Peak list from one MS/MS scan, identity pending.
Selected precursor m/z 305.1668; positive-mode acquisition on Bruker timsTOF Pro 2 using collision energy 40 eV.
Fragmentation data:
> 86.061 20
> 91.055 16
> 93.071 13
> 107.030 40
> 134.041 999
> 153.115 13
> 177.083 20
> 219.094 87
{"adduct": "[M+H]+", "precursor_ion": "C17H22FN2O2+", "formula": "C17H21FN2O2", "smiles": "N#Cc1cc(CN2CCOCC2C2CCCC2O)ccc1F"}
